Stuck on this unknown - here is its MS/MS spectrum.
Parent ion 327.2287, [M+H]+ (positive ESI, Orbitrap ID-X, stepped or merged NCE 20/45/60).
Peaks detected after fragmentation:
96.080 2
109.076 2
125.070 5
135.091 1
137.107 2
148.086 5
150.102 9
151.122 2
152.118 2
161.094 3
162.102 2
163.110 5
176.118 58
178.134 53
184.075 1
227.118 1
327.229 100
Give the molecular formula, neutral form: C18H26N6
Which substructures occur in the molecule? aniline nitrogen; piperazine; pyrimidine
Translate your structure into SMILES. C1CN(c2nc(C)nc(C)c2CC)CCN1c1nc(C)cc(C)n1
